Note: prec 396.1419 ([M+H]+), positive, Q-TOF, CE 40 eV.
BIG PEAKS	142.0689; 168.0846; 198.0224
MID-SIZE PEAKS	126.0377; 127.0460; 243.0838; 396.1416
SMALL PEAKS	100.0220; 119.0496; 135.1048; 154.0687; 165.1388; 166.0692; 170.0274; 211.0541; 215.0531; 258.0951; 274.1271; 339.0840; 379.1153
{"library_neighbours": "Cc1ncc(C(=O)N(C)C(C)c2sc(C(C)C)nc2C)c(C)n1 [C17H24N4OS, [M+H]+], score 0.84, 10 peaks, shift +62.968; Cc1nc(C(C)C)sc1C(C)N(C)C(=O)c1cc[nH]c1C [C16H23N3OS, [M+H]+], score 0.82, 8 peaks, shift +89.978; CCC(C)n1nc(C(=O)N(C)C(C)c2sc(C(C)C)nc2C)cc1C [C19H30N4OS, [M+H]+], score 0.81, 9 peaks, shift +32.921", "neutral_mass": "395.1337", "formula": "C18H25N3O3S2", "smiles": "Cc1ccc(S(N)(=O)=O)cc1C(=O)N(C)C(C)c1sc(C(C)C)nc1C"}
